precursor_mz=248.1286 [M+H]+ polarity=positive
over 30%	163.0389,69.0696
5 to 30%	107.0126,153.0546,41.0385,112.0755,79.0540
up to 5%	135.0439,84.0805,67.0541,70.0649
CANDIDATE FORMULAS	C7H17N7OS (-0.8 ppm), C14H17NO3 (+1.9 ppm), C11H18FNO4 (-2.7 ppm), C12H19F2NS (+2.8 ppm)
FORMULA	C14H17NO3
DIAGNOSTIC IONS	84.0805 = tetrahydropyridinium (piperidine type)
RDBE	7
CLASS	N-acylpiperidines
SMILES	O=C(c1ccc2c(c1)OCCO2)N1CCCCC1
INSTRUMENT	Orbitrap ID-X
COLLISION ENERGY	60% (normalized)
